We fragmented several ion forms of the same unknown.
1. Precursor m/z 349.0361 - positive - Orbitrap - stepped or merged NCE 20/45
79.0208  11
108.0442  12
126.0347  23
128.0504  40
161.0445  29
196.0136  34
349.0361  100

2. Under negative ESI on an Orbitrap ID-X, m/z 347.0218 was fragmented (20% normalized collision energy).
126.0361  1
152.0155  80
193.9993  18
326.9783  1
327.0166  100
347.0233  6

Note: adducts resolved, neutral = 348.0288 from 349.0361 as [M+H]+; 348.0291 from 347.0218 as [M-H]-.
1. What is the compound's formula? C14H9ClF4N2O2
2. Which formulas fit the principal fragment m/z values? from the [M-H]- precursor, 327.0166 C14H7ClF3N2O2-, 193.9993 C7H4ClF3N-, 152.0155 C7H3FNO2-
3. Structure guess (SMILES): c1c(NC(=O)Nc2ccc(O)cc2F)ccc(Cl)c1C(F)(F)F
4. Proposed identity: 1-(4-chloro-3-(trifluoromethyl)phenyl)-3-(2-fluoro-4-hydroxyphenyl)urea
